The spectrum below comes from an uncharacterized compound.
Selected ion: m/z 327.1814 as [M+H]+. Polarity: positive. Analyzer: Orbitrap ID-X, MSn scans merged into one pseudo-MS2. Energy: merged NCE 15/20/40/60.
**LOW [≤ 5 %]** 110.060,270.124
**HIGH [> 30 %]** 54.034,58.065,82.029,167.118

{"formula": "C18H22N4O2", "name": "[(3-ethyl-1,2-oxazol-4-yl)methyl](methyl){1-[5-(3-methylphenyl)-1,3,4-oxadiazol-2-yl]ethyl}amine", "smiles": "CCc1nocc1CN(C)C(C)c1nnc(-c2cccc(C)c2)o1"}
